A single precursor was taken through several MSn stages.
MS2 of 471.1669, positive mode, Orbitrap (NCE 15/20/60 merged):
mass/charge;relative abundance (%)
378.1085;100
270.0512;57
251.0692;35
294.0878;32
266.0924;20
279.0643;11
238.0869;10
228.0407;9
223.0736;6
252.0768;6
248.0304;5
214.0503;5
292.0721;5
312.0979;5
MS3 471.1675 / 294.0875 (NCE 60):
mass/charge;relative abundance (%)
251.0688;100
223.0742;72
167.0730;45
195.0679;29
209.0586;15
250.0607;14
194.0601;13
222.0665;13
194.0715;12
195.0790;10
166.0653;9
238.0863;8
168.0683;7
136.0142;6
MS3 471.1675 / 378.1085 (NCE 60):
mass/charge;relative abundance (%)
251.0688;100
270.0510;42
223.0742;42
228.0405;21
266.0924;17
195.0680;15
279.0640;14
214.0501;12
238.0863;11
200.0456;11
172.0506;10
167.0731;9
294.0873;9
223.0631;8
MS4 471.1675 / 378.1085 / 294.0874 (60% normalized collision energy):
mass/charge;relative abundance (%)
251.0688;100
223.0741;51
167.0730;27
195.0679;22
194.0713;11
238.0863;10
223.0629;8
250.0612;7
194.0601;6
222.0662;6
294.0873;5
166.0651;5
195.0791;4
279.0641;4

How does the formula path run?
C26H23N4O5+, minus C6H7N gives C20H16N3O5+
What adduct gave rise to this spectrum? [M+H]+. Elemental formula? C26H22N4O5. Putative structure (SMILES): C1(c2ccc(OC)cc2)CC(c2c(O)cc(C)oc2=O)=Nc2c(C(=O)Nc3ccccc3)cnn21.
